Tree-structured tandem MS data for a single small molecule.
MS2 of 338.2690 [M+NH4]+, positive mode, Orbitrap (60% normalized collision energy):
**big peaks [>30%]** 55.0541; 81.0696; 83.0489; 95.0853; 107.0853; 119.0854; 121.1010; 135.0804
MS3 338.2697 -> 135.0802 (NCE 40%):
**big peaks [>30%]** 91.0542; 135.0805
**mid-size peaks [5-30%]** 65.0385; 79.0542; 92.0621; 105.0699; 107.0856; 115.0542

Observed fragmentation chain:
C20H36NO3+ -(C11H25NO2)-> C9H11O+
1. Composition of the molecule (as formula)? C20H32O3
2. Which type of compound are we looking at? Lipids and lipid-like molecules > Prenol lipids > Diterpenoids
3. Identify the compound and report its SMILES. CC1=CC(=O)CC2C1(C)CCC(C)C2(C)CCC(C)CC(=O)O
4. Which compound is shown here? DITERPENE DERIV 329
5. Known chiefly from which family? Asteraceae
